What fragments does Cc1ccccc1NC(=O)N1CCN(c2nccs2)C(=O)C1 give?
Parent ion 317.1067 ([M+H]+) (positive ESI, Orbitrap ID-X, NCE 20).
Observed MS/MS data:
Major: 182.038 [C7H8N3OS+]. Moderate: 317.106 [C15H17N4O2S+],210.033 [C8H8N3O2S+],184.054 [C7H10N3OS+],156.059 [C6H10N3S+].
